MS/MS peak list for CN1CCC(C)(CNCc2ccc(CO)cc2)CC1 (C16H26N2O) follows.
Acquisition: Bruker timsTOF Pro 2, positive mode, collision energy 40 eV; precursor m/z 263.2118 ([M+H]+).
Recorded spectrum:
126.1282 → 1.00 C8H16N+, 121.0652 → 0.18 C8H9O+, 98.0972 → 0.08 C6H12N+, 96.0816 → 0.02 C6H10N+, 93.0703 → 0.17 C7H9+, 91.0545 → 0.11 C7H7+, 77.0391 → 0.09 C6H5+
